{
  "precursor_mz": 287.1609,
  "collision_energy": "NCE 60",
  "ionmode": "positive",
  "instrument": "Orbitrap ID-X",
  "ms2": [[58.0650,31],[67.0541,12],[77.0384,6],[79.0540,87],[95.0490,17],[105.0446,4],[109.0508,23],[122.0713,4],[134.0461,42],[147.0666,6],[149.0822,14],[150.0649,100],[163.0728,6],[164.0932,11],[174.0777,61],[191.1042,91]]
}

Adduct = [M+H]+
Formula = C14H18N6O
Smiles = Nc1nc(NC2CC2)c2ncn(C3C=CC(CO)C3)c2n1
Name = abacavir
